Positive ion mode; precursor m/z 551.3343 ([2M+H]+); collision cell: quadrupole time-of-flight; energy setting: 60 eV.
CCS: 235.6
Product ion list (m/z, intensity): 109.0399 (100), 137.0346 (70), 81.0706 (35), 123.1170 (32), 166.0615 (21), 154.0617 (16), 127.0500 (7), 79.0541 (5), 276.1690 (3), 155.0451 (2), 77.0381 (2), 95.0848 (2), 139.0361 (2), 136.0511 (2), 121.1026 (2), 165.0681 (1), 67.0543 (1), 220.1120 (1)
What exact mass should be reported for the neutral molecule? 275.1634. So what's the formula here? C15H21N3O2. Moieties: amide; methoxy. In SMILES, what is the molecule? COc1cncc(C(=O)N2CC3(CCC3)C2C(C)C)n1. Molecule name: 2-(6-methoxypyrazine-2-carbonyl)-1-(propan-2-yl)-2-azaspiro[3.3]heptane.
